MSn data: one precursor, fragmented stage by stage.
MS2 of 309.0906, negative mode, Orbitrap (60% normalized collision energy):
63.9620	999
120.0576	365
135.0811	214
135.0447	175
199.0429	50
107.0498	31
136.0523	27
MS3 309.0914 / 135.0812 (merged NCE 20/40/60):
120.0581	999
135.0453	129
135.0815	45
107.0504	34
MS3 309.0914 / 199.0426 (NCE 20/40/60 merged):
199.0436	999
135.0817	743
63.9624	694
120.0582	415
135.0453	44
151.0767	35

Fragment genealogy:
C14H17N2O4S-, minus C5H6N2O3S gives C9H11O-
C14H17N2O4S-, minus C5H6N2O gives C9H11O3S-
Q: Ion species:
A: [M-H]-
Q: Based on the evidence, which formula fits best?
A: C14H18N2O4S
Q: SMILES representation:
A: COc1c(C)cc(C)cc1S(=O)(=O)Nc1c(C)noc1C
